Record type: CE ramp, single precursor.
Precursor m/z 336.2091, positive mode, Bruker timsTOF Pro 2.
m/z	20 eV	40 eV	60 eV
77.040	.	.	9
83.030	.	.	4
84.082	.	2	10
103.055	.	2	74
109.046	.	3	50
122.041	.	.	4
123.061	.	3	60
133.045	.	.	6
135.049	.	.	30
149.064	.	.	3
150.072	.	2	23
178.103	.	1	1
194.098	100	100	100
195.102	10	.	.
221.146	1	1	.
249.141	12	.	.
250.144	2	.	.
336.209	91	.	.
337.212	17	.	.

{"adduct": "[M+H]+", "fragments": "249.141 C14H18FN2O+, 194.098 C11H13FNO+, 150.072 C9H9FN+, 135.049 C8H6FN+, 109.046 C7H6F+", "formula": "C18H26FN3O2", "smiles": "CNC1CCCN(C(=O)C(c2cccc(F)c2)N2CCOCC2)C1"}
